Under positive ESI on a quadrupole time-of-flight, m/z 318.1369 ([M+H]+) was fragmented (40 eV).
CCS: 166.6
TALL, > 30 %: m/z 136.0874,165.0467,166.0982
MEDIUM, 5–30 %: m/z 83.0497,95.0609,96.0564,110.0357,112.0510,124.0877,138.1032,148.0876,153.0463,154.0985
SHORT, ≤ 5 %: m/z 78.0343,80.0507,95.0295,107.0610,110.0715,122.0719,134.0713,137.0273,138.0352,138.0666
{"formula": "C15H16FN5O2", "smiles": "Cc1nnc(C2OCCC2CNc2nc3c(F)cccc3o2)[nH]1"}
